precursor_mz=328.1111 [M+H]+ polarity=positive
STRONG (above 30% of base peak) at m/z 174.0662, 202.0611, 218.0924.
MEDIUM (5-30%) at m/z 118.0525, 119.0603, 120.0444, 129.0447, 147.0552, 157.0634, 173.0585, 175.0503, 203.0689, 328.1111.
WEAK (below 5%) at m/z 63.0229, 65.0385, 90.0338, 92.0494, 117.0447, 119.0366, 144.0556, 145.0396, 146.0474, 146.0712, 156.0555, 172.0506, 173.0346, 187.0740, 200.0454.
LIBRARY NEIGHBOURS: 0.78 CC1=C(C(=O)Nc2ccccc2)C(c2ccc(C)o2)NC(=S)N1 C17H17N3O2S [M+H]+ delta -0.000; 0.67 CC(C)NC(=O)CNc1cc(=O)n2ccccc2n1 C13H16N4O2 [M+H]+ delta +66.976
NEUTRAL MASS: 327.1041
FORMULA: C17H17N3O2S
FRAGMENTS: 218.0924 C11H12N3O2+, 203.0689 C10H9N3O2+, 202.0611 C10H8N3O2+, 175.0503 C9H7N2O2+, 174.0662 C9H8N3O+, 173.0585 C9H7N3O+, 157.0634 C9H7N3+, 147.0552 C8H7N2O+
GROUPS: methoxy, benzene ring, thiophene, pyrimidine
SMILES: COc1cc2ncnc(N3CCc4sccc4C3)c2cc1OC
INSTRUMENT: Orbitrap ID-X, MSn scans merged into one pseudo-MS2
COLLISION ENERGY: merged NCE 20/40/45/60
